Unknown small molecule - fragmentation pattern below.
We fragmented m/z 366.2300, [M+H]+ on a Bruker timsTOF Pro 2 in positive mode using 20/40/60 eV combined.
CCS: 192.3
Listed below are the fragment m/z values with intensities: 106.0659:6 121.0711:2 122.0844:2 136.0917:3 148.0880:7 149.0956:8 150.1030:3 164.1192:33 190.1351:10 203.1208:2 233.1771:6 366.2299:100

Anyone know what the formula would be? C21H27N5O. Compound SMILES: CC(C)c1cc(N2CCN(C3CCN(c4ccccc4)C3=O)CC2)ncn1.
